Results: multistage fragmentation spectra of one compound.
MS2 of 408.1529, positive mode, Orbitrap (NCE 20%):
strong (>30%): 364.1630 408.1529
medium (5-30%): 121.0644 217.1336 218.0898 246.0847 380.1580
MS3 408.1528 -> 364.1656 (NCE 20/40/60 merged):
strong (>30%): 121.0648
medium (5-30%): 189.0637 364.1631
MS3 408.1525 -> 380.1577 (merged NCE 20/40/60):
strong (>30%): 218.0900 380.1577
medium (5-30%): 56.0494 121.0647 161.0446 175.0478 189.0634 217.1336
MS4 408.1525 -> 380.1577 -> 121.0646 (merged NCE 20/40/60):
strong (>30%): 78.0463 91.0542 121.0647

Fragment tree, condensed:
C20H21F3N3O3+ -(CO2)-> C19H21F3N3O+
C20H21F3N3O3+ -(CO)-> C19H21F3N3O2+ -(C11H12F3N3O)-> C8H9O+
1. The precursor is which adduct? [M+H]+
2. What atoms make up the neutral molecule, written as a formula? C20H20F3N3O3
3. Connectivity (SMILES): COc1ccc(CCC(=O)N2CCN(c3ccnc(C(F)(F)F)c3)C(=O)C2)cc1
